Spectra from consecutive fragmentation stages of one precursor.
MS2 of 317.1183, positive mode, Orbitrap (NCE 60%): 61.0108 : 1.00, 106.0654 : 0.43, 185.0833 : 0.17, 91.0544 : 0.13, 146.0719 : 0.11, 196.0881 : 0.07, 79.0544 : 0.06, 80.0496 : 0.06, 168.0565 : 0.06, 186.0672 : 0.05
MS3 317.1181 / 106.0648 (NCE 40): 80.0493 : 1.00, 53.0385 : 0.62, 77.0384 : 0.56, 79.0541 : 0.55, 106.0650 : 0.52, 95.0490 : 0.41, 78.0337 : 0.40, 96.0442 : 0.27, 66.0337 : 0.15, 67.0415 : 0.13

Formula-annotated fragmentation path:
C14H17N6OS+, minus C7H9N5OS gives C7H8N+
Q: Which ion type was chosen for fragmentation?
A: [M+H]+
Q: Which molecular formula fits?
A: C14H16N6OS
Q: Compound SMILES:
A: CSCCC(C(=O)Nc1ccn2nnnc2c1)n1cccc1
